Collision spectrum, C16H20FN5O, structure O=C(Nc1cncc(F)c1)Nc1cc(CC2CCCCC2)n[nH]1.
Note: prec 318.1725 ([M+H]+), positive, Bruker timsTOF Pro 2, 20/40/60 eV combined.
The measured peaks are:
84.057 8
96.025 7
96.056 3
97.064 4
110.036 7
113.052 53
122.036 9
124.051 3
139.031 17
180.150 85
206.130 75
300.163 3
318.174 100
CCS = 185.6
